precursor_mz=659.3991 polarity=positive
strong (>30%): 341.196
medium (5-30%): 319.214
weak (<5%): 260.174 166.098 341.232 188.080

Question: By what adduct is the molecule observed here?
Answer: [2M+Na]+
Question: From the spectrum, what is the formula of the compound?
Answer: C17H26N4O2
Question: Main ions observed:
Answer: 341.196 C17H26N4NaO2+
Question: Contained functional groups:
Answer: amide, pyridine
Question: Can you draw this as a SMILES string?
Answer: CN(C)c1ccnc(C(=O)NC(CC(N)=O)C2CCCCC2)c1
Question: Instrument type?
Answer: Bruker timsTOF Pro 2
Question: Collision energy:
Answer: stepped 20/40/60 eV
Question: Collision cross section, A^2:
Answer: 262.1
